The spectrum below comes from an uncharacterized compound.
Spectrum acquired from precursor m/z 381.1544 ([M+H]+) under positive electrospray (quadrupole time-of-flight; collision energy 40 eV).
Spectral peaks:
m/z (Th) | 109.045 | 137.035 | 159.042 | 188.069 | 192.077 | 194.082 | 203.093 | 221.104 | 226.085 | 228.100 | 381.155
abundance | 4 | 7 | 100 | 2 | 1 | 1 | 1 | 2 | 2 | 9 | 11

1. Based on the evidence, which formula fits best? C18H19F3N4O2
2. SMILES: N1(Cc2ccc(C(F)(F)F)cc2)CCC(NC(=O)c2ccc(=O)n(C)n2)C1
3. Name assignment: 1-methyl-6-oxo-N-(1-{[4-(trifluoromethyl)phenyl]methyl}pyrrolidin-3-yl)-1,6-dihydropyridazine-3-carboxamide
